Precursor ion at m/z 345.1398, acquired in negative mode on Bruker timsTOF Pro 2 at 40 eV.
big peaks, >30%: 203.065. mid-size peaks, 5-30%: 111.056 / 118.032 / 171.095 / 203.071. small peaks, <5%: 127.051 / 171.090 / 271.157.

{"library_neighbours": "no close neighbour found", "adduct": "[M-H]-", "neutral_mass": "346.1463", "formula": "C17H22N4O2S", "precursor_ion": "C17H21N4O2S-", "smiles": "CCNC(=O)CNC(=O)CSc1nccn1-c1ccc(C)cc1C"}
